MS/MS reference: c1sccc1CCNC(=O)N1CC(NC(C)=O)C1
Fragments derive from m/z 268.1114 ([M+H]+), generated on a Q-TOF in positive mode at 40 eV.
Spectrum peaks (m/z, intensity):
74.0612 (33); 78.0472 (7); 97.0768 (4); 98.0610 (19); 100.0414 (4); 111.0271 (62); 115.0876 (100); 141.0671 (74)
